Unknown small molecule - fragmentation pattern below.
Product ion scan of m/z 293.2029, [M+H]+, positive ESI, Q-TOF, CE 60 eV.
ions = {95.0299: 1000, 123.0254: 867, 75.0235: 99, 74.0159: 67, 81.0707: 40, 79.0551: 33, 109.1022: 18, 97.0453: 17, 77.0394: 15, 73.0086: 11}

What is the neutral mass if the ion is [M+H]+? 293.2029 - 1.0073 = 292.1956 Da.
formula_candidates=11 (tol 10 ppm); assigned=C17H25FN2O; error=+1.8 ppm; rdbe=6
Going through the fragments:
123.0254 C7H4FO+, loss of C10H22N2
95.0299 C6H4F+, loss of C11H22N2O
81.0707 C6H9+, loss of C11H17FN2O
Candidate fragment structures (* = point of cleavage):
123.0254 *C(=O)c1ccc(F)cc1
95.0299 *c1ccc(F)cc1
81.0707 *CCCCCC*
The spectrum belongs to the C17H25FN2O compound CN(C)C1(CNC(=O)c2ccc(F)cc2)CCCCCC1.
